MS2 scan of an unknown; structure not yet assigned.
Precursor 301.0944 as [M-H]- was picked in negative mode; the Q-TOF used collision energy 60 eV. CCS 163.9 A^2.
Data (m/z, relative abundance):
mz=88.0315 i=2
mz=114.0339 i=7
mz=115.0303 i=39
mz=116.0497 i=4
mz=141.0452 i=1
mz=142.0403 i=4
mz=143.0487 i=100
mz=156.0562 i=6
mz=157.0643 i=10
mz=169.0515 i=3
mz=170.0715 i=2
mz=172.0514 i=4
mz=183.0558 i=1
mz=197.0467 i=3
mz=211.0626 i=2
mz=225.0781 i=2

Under [M-H]-, neutral M equals 301.0944 + 1.0073 = 302.1017 Da.
Accurate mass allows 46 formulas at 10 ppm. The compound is C14H14N4O4 (+0.6 ppm, 10 rings plus double bonds).
Candidate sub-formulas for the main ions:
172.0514 C9H6N3O-, loss of C5H7NO3
169.0515 C9H5N4-, loss of C5H8O4
156.0562 C9H6N3-, loss of C5H7NO4
142.0403 C8H4N3-, loss of C6H9NO4
116.0497 C8H6N-, loss of C6H7N3O4
114.0339 C8H4N-, loss of C6H9N3O4
Match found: C14H14N4O4 / O=C(O)C1COCCN1C(=O)c1cccc(-c2ncn[nH]2)c1
